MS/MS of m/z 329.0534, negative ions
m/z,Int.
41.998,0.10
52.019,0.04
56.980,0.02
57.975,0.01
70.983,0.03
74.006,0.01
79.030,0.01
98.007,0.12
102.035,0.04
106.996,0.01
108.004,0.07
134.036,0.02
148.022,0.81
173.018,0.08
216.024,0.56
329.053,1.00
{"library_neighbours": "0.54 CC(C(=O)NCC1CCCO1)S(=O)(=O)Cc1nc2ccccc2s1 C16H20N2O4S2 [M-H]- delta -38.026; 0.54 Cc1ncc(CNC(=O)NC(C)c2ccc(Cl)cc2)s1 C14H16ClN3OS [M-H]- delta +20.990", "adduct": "[M-H]-", "neutral_mass": "330.0609", "formula": "C15H14N4OS2", "fragments": "173.018 C9H5N2S-; 148.022 C8H6NS-; 41.998 CNO-", "groups": "amide, thioether, benzene ring, pyrazole, thiazole", "smiles": "Cc1nc2ccc(C(=O)Nc3c4c(nn3C)CSC4)cc2s1", "instrument": "Orbitrap ID-X, MSn scans merged into one pseudo-MS2", "collision_energy": "NCE 20/40/60 merged"}
